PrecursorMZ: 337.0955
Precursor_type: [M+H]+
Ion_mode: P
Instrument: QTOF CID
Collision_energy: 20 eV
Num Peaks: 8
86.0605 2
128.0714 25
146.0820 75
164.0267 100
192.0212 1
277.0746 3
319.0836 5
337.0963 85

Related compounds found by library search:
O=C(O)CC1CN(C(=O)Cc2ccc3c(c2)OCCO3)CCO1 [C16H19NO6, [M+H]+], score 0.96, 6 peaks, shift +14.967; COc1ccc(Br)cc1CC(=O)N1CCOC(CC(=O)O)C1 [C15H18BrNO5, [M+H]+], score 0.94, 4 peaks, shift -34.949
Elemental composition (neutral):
C16H17ClN2O4
Detected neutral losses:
H2O (water) to 319.0836; C2H4O2 (acetic acid) to 277.0746
Resolved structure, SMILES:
C(C(=O)N1CCOC(CC(=O)O)C1)c1c[nH]c2cc(Cl)ccc12
Annotated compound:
2-{4-[2-(6-chloro-1H-indol-3-yl)acetyl]morpholin-2-yl}acetic acid
